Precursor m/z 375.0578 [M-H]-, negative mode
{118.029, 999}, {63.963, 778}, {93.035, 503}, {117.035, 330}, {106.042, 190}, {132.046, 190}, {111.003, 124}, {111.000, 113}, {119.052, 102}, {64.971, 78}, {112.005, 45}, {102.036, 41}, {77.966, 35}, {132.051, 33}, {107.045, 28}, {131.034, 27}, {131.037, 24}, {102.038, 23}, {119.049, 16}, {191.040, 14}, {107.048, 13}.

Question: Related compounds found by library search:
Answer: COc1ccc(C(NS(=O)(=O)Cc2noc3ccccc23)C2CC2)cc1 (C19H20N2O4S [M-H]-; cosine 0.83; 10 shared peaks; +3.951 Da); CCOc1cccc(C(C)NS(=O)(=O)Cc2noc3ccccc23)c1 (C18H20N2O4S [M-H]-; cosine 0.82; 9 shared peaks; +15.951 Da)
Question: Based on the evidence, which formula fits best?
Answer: C18H17ClN2O3S
Question: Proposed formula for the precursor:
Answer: C18H16ClN2O3S-
Question: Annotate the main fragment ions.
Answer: 132.046 C8H6NO-, 118.029 C7H4NO-, 117.035 C8H5O-, 111.000 C6H4Cl-, 63.963 O2S-
Question: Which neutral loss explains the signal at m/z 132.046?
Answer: C10H10ClNO2S
Question: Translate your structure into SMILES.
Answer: O=S(=O)(Cc1noc2ccccc12)NC(c1ccc(Cl)cc1)C1CC1
Question: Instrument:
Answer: Bruker timsTOF Pro 2
Question: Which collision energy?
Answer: 60 eV
Question: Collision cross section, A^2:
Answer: 181.6
